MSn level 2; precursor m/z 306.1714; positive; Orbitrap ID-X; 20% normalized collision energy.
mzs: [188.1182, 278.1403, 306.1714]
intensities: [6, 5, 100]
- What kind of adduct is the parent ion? [M+H]+
- What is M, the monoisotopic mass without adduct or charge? 305.1640
- Which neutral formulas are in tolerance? C18H19N5 (+0.3 ppm), C10H23N7O2S (+2.4 ppm), C7H22ClF2N9 (-4.4 ppm), C17H23NO4 (+4.6 ppm); 8 CHNOPSFCl formulas within 5 ppm
- Molecular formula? C18H19N5
- Determine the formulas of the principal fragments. 278.1403 C16H16N5+; 188.1182 C11H14N3+
- Losses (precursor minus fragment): C2H4 (ethylene) to 278.1403
- Elucidated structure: c1ccc2c(c1)ncn2C1CN(c2cc(C3CCC3)ncn2)C1
